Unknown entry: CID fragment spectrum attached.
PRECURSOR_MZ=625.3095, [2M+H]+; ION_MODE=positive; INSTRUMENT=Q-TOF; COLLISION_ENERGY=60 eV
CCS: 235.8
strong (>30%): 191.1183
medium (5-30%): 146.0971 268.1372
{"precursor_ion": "C30H49N4O6S2+", "formula": "C15H24N2O3S", "rdbe": "5", "groups": "amide; aniline nitrogen; benzene ring", "smiles": "CCC(Nc1ccc(CS(=O)(=O)C(C)(C)C)cc1)C(N)=O"}
